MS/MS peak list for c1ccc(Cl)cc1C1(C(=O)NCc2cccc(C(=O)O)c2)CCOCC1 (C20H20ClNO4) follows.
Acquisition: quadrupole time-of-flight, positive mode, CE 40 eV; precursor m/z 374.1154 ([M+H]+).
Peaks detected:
{195.0576, 0.46} C11H12ClO+
{193.0418, 0.09} C11H10ClO+
{177.0467, 0.41} C11H10Cl+
{167.0626, 0.06} C10H12Cl+
{165.0468, 1.00} C10H10Cl+
{151.0310, 0.43} C9H8Cl+
{149.0150, 0.06} C9H6Cl+
{142.0780, 0.25} C11H10+
{141.0694, 0.08} C11H9+
{139.0315, 0.35} C8H8Cl+
{138.9953, 0.03}
{137.0154, 0.16} C8H6Cl+
{135.0451, 0.28} C8H7O2+
{130.0783, 0.43} C10H10+
{129.0705, 0.12} C10H9+
{125.0157, 0.74} C7H6Cl+
{119.0493, 0.13} C8H7O+
{115.0551, 0.07} C9H7+
{83.0501, 0.07} C5H7O+
